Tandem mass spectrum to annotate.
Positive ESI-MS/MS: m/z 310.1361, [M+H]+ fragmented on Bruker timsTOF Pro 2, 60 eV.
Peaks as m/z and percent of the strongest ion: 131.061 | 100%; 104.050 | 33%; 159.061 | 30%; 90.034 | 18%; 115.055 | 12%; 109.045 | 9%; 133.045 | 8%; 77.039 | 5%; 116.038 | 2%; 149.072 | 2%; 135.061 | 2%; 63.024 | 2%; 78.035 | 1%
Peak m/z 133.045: C9H6F+. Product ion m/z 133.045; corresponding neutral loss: C9H11N3O. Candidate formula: C18H16FN3O. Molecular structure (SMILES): Cc1nc2c(C(=O)NC3CC3c3ccc(F)cc3)cccc2[nH]1.
